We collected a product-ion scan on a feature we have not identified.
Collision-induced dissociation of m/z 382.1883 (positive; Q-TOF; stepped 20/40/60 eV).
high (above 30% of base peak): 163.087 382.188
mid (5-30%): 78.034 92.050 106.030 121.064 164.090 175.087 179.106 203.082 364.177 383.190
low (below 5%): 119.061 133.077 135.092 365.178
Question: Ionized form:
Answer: [M+H]+
Question: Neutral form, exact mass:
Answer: 381.1801
Question: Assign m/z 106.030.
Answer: C6H4NO+
Question: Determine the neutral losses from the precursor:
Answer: H2O (water) to 364.177
Question: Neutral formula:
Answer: C20H23N5O3
Question: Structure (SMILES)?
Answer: Cc1noc2nc(C(C)C)cc(C(=O)Nc3ccc(N4CCOCC4)cn3)c12
Question: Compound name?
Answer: 3-methyl-N-[5-(morpholin-4-yl)pyridin-2-yl]-6-(propan-2-yl)-[1,2]oxazolo[5,4-b]pyridine-4-carboxamide
